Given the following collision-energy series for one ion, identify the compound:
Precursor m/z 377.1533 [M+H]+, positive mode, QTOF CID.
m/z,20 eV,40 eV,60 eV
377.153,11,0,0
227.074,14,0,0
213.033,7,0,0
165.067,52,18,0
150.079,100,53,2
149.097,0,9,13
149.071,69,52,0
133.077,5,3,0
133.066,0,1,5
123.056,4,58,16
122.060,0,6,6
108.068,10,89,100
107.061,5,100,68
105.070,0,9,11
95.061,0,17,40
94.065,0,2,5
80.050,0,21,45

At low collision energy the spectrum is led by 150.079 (C8H10N2O+); at high energy, 108.068 (C6H8N2+) takes over.
Assigned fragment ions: 227.074 C11H15O3S+; 150.079 C8H10N2O+; 149.097 C10H13O+; 149.071 C8H9N2O+; 108.068 C6H8N2+; 107.061 C6H7N2+; 105.070 C8H9+
Based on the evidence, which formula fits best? C19H24N2O4S
Report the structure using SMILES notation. CC(C)c1cc(S(=O)(=O)Nc2ccc(NC(C)=O)cc2)c(OC)cc1C
What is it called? N-{4-[2-methoxy-4-methyl-5-(propan-2-yl)benzenesulfonamido]phenyl}acetamide
